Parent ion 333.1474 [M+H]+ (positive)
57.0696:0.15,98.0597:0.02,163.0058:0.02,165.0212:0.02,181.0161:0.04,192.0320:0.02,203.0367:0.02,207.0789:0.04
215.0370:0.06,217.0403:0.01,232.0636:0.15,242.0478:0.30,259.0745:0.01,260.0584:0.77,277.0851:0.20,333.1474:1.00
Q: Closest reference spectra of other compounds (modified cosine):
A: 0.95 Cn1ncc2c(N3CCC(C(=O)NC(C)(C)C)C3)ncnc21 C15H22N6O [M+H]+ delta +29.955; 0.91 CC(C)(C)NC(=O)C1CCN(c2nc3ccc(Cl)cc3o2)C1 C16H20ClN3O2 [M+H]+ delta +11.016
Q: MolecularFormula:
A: C17H21ClN4O
Q: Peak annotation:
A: 277.0851 C13H14ClN4O+, 260.0584 C13H11ClN3O+, 242.0478 C13H9ClN3+
Q: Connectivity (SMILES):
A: n1cc(N2CCC(C(=O)NC(C)(C)C)C2)nc2ccc(Cl)cc12
Q: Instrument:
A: Orbitrap ID-X
Q: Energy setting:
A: merged NCE 20/45/60
